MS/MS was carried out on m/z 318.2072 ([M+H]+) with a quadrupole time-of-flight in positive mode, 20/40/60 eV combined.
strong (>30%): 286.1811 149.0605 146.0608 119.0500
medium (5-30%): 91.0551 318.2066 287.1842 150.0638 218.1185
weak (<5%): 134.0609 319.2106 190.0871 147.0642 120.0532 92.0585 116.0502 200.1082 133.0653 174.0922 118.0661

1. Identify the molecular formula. C19H27NO3
2. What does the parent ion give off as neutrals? CH4O (methanol) to 286.1811
3. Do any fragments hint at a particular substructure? 91.0551 = benzyl/tropylium
4. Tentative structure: C1CN(C(=O)c2ccccc2COC)CCC1OC1CCCC1
